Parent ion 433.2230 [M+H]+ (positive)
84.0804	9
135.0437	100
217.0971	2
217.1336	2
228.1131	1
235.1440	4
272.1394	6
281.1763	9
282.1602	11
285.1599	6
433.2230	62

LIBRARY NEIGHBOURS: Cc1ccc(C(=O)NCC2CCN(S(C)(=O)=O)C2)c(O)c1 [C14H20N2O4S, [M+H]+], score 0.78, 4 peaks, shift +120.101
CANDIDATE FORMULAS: C25H28N4O3 (-1.0 ppm), C20H37ClN4S2 (+2.1 ppm), C14H30F2N6O7 (+3.1 ppm); 61 CHNOPSFCl formulas within 5 ppm
FORMULA: C25H28N4O3
FRAGMENTS: 282.1602 C17H20N3O+; 135.0437 C8H7O2+; 84.0804 C5H10N+
GROUPS: amide; methoxy; benzene ring; piperidine; pyrazole
SMILES: COc1ccccc1C(=O)NC1CCN(C(=O)c2cc(-c3ccc(C)cc3C)n[nH]2)CC1
INSTRUMENT: Orbitrap ID-X
COLLISION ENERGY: NCE 20%
